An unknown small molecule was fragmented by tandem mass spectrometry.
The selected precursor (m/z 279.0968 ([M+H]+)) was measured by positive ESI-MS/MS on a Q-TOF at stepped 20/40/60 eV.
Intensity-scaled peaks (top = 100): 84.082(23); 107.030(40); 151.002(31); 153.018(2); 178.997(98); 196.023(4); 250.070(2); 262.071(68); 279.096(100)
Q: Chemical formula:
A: C14H15FN2OS
Q: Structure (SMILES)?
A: NCC1CCCN1C(=O)c1cc2cc(F)ccc2s1
